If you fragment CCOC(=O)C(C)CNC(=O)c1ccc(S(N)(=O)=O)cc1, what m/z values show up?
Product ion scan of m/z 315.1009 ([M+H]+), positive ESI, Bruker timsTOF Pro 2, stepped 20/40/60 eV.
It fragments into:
75.0235[5]  93.0341[3]  120.0453[6]  121.0295[14]  156.0132[5]  184.0067[95]  269.0601[100]  270.0576[3]
